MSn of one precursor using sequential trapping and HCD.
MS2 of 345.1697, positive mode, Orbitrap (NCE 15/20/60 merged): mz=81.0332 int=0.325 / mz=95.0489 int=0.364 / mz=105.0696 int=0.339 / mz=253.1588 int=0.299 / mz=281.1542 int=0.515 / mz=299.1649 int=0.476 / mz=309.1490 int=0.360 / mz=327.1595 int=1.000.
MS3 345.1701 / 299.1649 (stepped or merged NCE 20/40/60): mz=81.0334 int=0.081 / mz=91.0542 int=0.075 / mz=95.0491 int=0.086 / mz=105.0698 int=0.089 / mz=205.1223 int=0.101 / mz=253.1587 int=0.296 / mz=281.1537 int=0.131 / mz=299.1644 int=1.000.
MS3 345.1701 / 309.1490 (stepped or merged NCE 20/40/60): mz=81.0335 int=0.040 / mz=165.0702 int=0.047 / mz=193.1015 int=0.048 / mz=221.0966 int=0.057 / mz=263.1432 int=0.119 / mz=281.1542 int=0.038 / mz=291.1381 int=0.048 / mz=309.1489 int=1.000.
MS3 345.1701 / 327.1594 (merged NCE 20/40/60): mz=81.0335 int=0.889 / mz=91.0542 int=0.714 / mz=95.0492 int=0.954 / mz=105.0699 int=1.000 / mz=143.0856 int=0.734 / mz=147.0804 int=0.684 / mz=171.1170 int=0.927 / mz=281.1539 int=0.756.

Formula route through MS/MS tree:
C20H25O5+, minus CH2O2 gives C19H23O3+
C20H25O5+, minus H4O2 gives C20H21O3+
C20H25O5+, minus H2O gives C20H23O4+
1. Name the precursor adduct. [M+H-H2O]+
2. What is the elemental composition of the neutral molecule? C20H26O6
3. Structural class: Lipids and lipid-like molecules > Prenol lipids > Terpene lactones
4. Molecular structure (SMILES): C12(CO)C(CO)=CCCC1C1(CC(c3ccoc3)OC1=O)C(C)CC2O
